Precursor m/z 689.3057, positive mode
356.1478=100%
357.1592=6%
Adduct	[2M+Na]+
Neutral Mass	333.1576
Formula	C18H23NO5
Groups	carboxylic acid; amide; benzene ring; morpholine
Smiles	O=C(O)C1CN(C(=O)C(OC2CCCC2)c2ccccc2)CCO1
Instrument	Bruker timsTOF Pro 2
Collision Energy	40 eV
Ccs	246.3
